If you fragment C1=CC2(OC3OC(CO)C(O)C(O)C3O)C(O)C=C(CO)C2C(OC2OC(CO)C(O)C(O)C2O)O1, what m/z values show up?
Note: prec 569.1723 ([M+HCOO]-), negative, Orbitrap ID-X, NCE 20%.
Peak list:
59.013,"5"[C2H3O2-] 71.013,"6"[C3H3O2-] 89.024,"32"[C3H5O3-] 101.024,"8"[C4H5O3-] 113.024,"8"[C5H5O3-] 119.035,"18"[C4H7O4-] 143.035,"7"[C6H7O4-] 161.045,"15"[C6H9O5-] 179.056,"100"[C6H11O6-] 181.050,"14"[C9H9O4-] 343.103,"4"[C15H19O9-] 523.169,"4"
